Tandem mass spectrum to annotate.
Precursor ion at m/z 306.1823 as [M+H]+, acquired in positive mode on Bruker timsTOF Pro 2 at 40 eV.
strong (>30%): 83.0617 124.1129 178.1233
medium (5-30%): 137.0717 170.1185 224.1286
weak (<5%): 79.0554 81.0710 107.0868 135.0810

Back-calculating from [M+H]+, 306.1823 - 1.0073 yields a neutral mass of 305.1750 Da.
Only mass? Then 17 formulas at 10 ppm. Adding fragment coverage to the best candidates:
C16H23N3O3 +3.5 ppm, 74%
C10H24N7O2P +6.9 ppm, 65%
C11H21F2N7O -8.3 ppm, 69%
C9H20FN9O2 +8.6 ppm, 74%
Parsimony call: C16H23N3O3 (+3.5 ppm, RDBE 7) beats C9H20FN9O2, which covers the fragments equally but needs more heteroatom kinds.
Taking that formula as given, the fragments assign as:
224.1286 C12H18NO3+, loss of C4H6N2
178.1233 C11H16NO+, loss of C5H8N2O2
170.1185 C9H16NO2+, loss of C7H8N2O
137.0717 C7H9N2O+, loss of C9H15NO2
124.1129 C8H14N+, loss of C8H10N2O3
107.0868 C8H11+, loss of C8H13N3O3
83.0617 C4H7N2+, loss of C12H17NO3
Annotation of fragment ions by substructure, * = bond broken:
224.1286 *CCC(=O)N1C(C(=O)O)CC2CCCCC21
178.1233 *CCC(=O)N1C(*)CC2CCCCC21
170.1185 *N1C(C(=O)O)CC2CCCCC21
137.0717 *C(=O)CCn1cc(C)cn1
The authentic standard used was 1-[3-(4-methyl-1H-pyrazol-1-yl)propanoyl]-octahydro-1H-indole-2-carboxylic acid, C16H23N3O3, SMILES Cc1cnn(CCC(=O)N2C(C(=O)O)CC3CCCCC32)c1.
